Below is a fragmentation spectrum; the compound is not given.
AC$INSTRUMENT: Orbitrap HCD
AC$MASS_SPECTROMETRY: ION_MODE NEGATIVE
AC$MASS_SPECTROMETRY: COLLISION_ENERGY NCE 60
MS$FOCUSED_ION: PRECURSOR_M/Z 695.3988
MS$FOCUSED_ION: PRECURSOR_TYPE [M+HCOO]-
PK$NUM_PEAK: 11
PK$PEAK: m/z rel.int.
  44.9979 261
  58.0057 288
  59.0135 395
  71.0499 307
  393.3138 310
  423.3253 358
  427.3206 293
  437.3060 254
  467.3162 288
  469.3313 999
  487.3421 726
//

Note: [M+HCOO]- assumed; M = 695.3988 - 44.9982 = 650.4006 Da.
Got 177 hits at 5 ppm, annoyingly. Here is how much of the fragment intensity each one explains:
C40H58O5S +0.2 ppm, 100%
C32H54N6O8 +0.4 ppm, 100%
C36H58O10 -3.7 ppm, 100%
Equal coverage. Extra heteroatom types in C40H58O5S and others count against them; C36H58O10 stands (-3.7 ppm, RDBE 8).
Explaining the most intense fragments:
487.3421 C30H47O5-, loss of C7H12O7
469.3313 C30H45O4-, loss of C7H14O8
467.3162 C30H43O4-, loss of C7H16O8
427.3206 C28H43O3-, loss of C9H16O9
423.3253 C29H43O2-, loss of C8H16O10
393.3138 C28H41O-, loss of C9H18O11
71.0499 C4H7O-, loss of C33H52O11
59.0135 C2H3O2-, loss of C35H56O10; acetate or sugar cross-ring ion
58.0057 C2H2O2-, loss of C35H57O10
Likely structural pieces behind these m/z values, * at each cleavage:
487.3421 *OC(=O)C12CCC(C)C(C)(O)C1C1=CCC3C4(C)CC(O)C(O)C(C)(C)C4CCC3(C)C1(C)CC2
469.3313 *C(=O)C12CCC(C)C(C)(O)C1C1=CCC3C4(C)CC(O)C(O)C(C)(C)C4CCC3(C)C1(C)CC2
The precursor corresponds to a C36H58O10 species with structure CC1CCC2(C(=O)OC3OC(CO)C(O)C(O)C3O)CCC3(C)C(=CCC4C5(C)CC(O)C(O)C(C)(C)C5CCC43C)C2C1(C)O.
Structural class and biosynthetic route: Terpenoids > Triterpenoids > Ursane and Taraxastane triterpenoids
